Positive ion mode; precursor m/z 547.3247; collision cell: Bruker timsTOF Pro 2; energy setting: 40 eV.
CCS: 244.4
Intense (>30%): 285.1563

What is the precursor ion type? [2M+Na]+. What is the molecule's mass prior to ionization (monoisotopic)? 262.1681. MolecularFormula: C15H22N2O2. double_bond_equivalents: 6.
